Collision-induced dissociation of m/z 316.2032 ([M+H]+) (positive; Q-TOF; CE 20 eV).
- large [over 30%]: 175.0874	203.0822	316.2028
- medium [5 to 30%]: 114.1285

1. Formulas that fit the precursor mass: C17H30ClNO2 (-1.9 ppm), C18H25N3O2 (+4.0 ppm), C15H26F5N (-8.3 ppm); 19 CHNOPSFCl formulas within 10 ppm
2. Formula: C18H25N3O2
3. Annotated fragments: 203.0822 C11H11N2O2+; 175.0874 C10H11N2O+; 114.1285 C7H16N+
4. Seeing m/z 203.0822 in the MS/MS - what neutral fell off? C7H15N
5. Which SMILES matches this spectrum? n1(CC(=O)N2CCCC2C(C)C)c(=O)n(CC)c2ccccc21
